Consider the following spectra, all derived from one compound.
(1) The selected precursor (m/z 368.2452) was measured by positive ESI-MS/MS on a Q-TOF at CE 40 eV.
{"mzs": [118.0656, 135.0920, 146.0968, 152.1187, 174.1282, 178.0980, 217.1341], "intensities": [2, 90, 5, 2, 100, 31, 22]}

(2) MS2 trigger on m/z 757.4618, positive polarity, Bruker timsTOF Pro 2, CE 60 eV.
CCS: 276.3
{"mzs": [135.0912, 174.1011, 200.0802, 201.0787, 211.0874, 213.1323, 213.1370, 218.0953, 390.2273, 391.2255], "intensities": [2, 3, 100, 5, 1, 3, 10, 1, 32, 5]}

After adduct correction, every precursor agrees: 367.2379 from 368.2452 as [M+H]+, 367.2363 from 757.4618 as [2M+Na]+.
Question: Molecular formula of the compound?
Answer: C21H29N5O
Question: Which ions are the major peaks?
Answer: from the [M+H]+ precursor, 217.1341 C13H17N2O+, 178.0980 C9H12N3O+, 174.1282 C12H16N+, 146.0968 C10H12N+, 135.0920 C8H11N2+
Question: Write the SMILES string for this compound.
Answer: O=C(NCc1cn2c(n1)CCCC2)NCc1ccccc1N1CCCCC1
